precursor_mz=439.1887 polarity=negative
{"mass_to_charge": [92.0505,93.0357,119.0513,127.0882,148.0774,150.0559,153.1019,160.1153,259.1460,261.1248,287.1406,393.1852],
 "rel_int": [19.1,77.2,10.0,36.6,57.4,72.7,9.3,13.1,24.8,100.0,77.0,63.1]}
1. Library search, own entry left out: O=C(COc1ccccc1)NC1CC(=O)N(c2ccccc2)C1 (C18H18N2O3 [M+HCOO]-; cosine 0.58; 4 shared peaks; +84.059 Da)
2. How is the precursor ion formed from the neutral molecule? [M+HCOO]-
3. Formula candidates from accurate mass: C16H23F5N6 (+0.2 ppm), C16H32ClN4O3P (+1.1 ppm), C23H26N2O4 (+3.1 ppm), C18H35ClN2OS2 (+6.5 ppm), C17H28F6O3 (-9.6 ppm); 89 CHNOPSFCl formulas within 10 ppm
4. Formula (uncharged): C23H26N2O4
5. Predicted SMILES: O=C(NC1COc2ccccc2C1)C1CCN(C(=O)COc2ccccc2)CC1
6. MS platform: Bruker timsTOF Pro 2
7. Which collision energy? 40 eV
8. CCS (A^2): 215.2
